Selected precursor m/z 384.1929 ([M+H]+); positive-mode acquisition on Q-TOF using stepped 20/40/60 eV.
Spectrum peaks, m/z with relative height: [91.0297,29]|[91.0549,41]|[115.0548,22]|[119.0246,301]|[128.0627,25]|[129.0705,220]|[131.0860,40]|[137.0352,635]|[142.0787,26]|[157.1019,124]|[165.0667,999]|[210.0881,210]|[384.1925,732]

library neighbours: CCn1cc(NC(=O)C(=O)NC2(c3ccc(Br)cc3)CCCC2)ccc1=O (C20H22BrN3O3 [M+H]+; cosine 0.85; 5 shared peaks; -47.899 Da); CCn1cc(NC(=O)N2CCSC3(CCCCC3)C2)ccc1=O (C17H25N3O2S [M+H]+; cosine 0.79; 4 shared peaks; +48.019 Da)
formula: C21H25N3O4
name: N-(1-ethyl-6-oxo-1,6-dihydropyridin-3-yl)-N'-[2-(oxolan-3-yl)-1-phenylethyl]ethanediamide
smiles: CCn1cc(NC(=O)C(=O)NC(CC2CCOC2)c2ccccc2)ccc1=O
